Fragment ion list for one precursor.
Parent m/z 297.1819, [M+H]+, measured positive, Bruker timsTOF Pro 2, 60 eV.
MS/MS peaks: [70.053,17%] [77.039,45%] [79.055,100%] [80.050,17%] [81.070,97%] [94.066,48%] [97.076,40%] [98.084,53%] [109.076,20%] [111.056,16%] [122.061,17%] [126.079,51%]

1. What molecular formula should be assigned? C15H24N2O4
2. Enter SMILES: C1CCC(c2nc(C3(COC)CCOCC3)no2)CCO1
3. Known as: 3-[4-(methoxymethyl)oxan-4-yl]-5-(oxepan-4-yl)-1,2,4-oxadiazole
